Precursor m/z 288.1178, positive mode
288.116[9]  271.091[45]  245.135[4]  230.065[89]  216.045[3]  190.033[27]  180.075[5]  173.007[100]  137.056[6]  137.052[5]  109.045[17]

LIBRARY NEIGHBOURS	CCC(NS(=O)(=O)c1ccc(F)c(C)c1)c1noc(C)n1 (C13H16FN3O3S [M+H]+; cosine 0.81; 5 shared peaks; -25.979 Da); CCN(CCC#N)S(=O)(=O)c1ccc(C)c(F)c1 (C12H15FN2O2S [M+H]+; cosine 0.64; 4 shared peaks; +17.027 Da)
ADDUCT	[M+NH4]+
FORMULA	C12H15FN2O2S
DIAGNOSTIC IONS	109.045 = fluorobenzyl
GROUPS	nitrile, sulfonamide, benzene ring, aryl fluoride
NAME	N-(1-cyanobutan-2-yl)-2-fluoro-6-methylbenzene-1-sulfonamide
SMILES	CCC(CC#N)NS(=O)(=O)c1c(C)cccc1F
INSTRUMENT	Bruker timsTOF Pro 2
COLLISION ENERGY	20 eV
CCS	164.1
